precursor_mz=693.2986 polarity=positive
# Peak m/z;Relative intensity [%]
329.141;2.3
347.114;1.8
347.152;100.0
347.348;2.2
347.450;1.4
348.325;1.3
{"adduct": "[2M+H]+", "formula": "C17H19FN4O3", "fragments": "347.152 C17H20FN4O3+", "smiles": "COc1cccc(C(=O)NC2CCOCC2Nc2ccncn2)c1F", "instrument": "Bruker timsTOF Pro 2", "collision_energy": "40 eV"}
